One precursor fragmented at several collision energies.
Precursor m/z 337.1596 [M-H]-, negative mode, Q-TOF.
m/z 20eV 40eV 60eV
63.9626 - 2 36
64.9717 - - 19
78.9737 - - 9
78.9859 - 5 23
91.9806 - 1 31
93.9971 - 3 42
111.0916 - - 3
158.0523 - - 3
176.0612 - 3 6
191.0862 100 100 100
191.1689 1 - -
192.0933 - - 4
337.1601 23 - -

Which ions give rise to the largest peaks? 191.0862 C7H15N2O2S-, 93.9971 CH4NO2S-, 91.9806 CH2NO2S-, 78.9859 CH3O2S-, 64.9717 HO2S-, 63.9626 O2S-
Formula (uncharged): C17H26N2O3S
Translate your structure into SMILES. CCc1ccc(CC(=O)N2CCCC(CNS(C)(=O)=O)C2)cc1
